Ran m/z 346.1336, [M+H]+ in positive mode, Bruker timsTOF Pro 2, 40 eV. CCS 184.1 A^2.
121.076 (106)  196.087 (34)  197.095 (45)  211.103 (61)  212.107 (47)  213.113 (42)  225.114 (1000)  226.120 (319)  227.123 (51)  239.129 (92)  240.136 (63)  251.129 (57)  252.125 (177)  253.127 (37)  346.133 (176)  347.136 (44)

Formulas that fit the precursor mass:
C16H19N5O2S (+1.1 ppm), C15H21ClFN3O3 (+2.2 ppm), C13H17F2N5O4 (+4.2 ppm), C12H25ClFN3O3S (-7.5 ppm); 64 CHNOPSFCl formulas within 10 ppm
Suggest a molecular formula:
C16H19N5O2S
Which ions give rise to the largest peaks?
252.125 C14H14N5+; 251.129 C15H15N4+; 239.129 C14H15N4+; 225.114 C13H13N4+; 121.076 C7H9N2+
Product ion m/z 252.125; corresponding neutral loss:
C2H6O2S
Assigned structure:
CS(=O)(=O)NC1CN(c2nc(-c3cccnc3)nc3c2CCC3)C1
